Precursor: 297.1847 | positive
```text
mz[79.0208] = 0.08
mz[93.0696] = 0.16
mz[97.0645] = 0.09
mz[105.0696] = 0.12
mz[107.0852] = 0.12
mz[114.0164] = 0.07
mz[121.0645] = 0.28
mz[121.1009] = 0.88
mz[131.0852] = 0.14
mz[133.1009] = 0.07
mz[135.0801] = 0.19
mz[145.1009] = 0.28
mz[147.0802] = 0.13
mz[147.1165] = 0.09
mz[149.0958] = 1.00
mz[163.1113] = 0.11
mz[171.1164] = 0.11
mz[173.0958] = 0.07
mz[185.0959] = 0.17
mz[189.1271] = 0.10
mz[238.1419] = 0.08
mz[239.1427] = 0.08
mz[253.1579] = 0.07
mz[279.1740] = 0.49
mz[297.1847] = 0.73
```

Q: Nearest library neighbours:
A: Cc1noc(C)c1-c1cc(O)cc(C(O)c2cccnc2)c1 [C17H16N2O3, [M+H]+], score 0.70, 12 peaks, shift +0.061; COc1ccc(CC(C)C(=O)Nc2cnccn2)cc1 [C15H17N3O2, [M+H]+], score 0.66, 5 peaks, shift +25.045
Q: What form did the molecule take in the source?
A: [M+H]+
Q: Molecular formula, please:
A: C20H24O2
Q: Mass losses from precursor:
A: H2O (water) to 279.1740
Q: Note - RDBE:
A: 9
Q: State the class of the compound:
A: Steroids and steroid derivatives / Androstane steroids
Q: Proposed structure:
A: C=C1CC2C(CCC3(C)C(=O)CCC23)C2(C)C=CC(=O)C=C12
Q: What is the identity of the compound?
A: Exemestane
Q: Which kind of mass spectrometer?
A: Orbitrap ID-X
Q: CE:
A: 20% (normalized)
